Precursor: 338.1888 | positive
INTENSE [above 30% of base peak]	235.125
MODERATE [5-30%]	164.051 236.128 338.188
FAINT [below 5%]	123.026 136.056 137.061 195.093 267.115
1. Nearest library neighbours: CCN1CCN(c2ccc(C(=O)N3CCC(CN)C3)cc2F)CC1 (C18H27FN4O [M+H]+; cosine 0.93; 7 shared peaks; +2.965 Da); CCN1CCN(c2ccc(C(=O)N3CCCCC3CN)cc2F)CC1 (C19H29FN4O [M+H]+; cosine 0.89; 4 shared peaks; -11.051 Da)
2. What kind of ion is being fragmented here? [M+H]+
3. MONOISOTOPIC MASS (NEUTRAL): 337.1802
4. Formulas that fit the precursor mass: C19H28ClNO2 (+2.0 ppm), C17H24FN3O3 (+4.0 ppm), C13H23N9S (+5.4 ppm), C14H25F6NO (-7.4 ppm), C10H21F2N9O2 (+8.6 ppm); 31 CHNOPSFCl formulas within 10 ppm
5. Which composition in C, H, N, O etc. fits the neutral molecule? C17H24FN3O3
6. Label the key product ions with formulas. 267.115 C13H16FN2O3+; 235.125 C13H16FN2O+; 164.051 C9H7FNO+
7. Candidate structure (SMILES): CCN1CCN(c2ccc(C(=O)N(C)CCC(=O)O)cc2F)CC1
8. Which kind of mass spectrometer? Bruker timsTOF Pro 2
9. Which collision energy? stepped 20/40/60 eV
10. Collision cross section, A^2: 191.7
